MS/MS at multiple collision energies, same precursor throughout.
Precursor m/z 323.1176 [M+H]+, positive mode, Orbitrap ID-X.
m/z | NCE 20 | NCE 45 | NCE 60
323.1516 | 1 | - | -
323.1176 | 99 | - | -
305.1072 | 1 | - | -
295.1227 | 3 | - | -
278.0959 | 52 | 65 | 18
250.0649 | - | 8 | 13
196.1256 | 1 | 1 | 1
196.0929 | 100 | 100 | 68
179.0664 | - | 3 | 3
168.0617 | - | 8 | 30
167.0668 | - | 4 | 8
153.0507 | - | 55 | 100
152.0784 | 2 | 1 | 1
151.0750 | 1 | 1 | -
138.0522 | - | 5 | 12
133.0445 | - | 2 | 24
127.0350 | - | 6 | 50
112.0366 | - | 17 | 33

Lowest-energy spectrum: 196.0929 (C11H12F2N+) on top. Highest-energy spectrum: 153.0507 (C9H7F2+) on top.
Write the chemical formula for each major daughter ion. 278.0959 C13H13F5N+, 250.0649 C11H9F5N+, 196.0929 C11H12F2N+, 168.0617 C9H8F2N+, 153.0507 C9H7F2+, 138.0522 C5H7F3N+, 133.0445 C9H6F+, 127.0350 C7H5F2+. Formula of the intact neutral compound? C14H15F5N2O. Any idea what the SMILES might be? NC1CCC(c2cccc(F)c2F)CN(CC(F)(F)F)C1=O.
